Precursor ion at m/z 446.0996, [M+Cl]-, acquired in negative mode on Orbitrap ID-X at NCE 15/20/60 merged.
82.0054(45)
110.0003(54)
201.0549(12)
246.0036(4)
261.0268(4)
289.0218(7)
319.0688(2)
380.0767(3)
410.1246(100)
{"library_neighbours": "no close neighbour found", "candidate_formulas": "C23H22FNO3S (-0.6 ppm), C11H25F3N5O4PS (-3.6 ppm), C22H21NO7 (-3.9 ppm); 79 CHNOPSFCl formulas within 5 ppm", "formula": "C22H21NO7", "fragments": "410.1246 C22H20NO7-, 380.0767 C20H14NO7-, 201.0549 C12H9O3-", "neutral_losses": "ClH (hydrogen chloride) to 410.1246", "smiles": "COc1cc(NC(=O)c2cc(=O)c(OCc3ccccc3)co2)cc(OC)c1OC"}
